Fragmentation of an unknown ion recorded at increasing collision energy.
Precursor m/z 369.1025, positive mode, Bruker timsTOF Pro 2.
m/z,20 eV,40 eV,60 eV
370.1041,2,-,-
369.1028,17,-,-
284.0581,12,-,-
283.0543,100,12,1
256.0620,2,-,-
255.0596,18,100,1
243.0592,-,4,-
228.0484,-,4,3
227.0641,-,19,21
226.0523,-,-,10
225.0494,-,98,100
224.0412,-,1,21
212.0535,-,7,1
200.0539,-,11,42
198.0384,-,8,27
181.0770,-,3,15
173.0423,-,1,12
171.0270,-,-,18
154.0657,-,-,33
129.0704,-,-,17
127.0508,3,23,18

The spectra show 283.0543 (C15H11N2O2S+) as the strongest signal at low energy, with 225.0494 (C13H9N2S+) taking its place at high energy.
1. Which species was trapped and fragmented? [M+H]+
2. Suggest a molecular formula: C18H16N4O3S
3. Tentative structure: C(=O)(COc1ncnc2scc(-c3ccc(C)cc3)c12)N1CCNC1=O
4. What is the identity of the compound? 1-(2-{[5-(4-methylphenyl)thieno[2,3-d]pyrimidin-4-yl]oxy}acetyl)imidazolidin-2-one
